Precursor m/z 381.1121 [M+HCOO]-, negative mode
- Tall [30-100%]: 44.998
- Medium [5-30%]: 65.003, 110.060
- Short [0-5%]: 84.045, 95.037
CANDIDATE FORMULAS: C16H20N2O4S (-1.4 ppm), C10H21N6O3PS (+1.6 ppm), C9H14F6N6O (+1.7 ppm); 42 CHNOPSFCl formulas within 5 ppm
FORMULA: C16H20N2O4S
FRAGMENTS: 110.060 C6H8NO-; 95.037 C5H5NO-; 65.003 C4HO-
GROUPS: amide, sulfonamide, benzene ring, furan
SMILES: CN(C)S(=O)(=O)c1ccc(C(=O)NCCCc2ccccc2)o1
INSTRUMENT: Orbitrap ID-X
COLLISION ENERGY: NCE 60
